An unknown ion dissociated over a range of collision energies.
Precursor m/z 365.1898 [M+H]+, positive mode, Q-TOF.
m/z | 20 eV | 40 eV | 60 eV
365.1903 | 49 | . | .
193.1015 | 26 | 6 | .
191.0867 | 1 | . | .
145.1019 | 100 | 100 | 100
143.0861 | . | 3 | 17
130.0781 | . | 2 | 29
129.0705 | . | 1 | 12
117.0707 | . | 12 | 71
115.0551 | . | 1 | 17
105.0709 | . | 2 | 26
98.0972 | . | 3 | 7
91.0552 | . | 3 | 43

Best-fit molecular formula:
C19H28N2O3S
Compound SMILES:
CC1(C(=O)N2CCC(CNS(C)(=O)=O)CC2)CCc2ccccc2C1
